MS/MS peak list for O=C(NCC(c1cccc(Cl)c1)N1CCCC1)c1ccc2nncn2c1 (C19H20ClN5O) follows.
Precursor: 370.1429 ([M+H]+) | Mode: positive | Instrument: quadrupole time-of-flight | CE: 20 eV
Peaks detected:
- +++, >30%: 299.0701 [C15H12ClN4O+], 370.1433 [C19H21ClN5O+]
- ++, 5-30%: 72.0810 [C4H10N+], 146.0354 [C7H4N3O+]
Collision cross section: 193.3
